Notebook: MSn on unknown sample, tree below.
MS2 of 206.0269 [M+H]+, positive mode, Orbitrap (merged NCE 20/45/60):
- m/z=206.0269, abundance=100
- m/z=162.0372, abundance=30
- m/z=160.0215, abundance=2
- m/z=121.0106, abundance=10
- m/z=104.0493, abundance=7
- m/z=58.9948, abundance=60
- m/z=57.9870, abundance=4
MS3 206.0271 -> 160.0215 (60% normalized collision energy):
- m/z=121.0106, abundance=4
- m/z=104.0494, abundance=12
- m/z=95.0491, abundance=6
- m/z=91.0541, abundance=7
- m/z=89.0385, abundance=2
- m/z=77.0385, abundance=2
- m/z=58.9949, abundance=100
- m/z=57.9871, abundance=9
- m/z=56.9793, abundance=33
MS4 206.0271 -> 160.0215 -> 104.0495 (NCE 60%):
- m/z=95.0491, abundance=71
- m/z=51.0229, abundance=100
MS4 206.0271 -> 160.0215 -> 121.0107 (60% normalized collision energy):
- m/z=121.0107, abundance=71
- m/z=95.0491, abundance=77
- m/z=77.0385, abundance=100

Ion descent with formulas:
C10H8NO2S+ -(CH2O2)-> C9H6NS+ -(C2S)-> C7H6N+
C10H8NO2S+ -(CH2O2)-> C9H6NS+ -(C2HN)-> C7H5S+
formula: C10H7NO2S
smiles: O=C(O)c1cnc(-c2ccccc2)s1
